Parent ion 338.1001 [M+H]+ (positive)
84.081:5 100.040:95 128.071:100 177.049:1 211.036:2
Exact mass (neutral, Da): 337.0919. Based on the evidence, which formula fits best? C15H19N3O2S2. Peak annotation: 128.071 C6H10NO2+, 100.040 C4H6NO2+, 84.081 C5H10N+. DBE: 8. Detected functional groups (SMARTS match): carbamate; thioether; thiophene; pyrimidine. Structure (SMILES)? Cc1nc(SCCCN2CCOC2=O)c2c(C)c(C)sc2n1. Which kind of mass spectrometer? Bruker timsTOF Pro 2. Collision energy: 40 eV. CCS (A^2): 173.5.
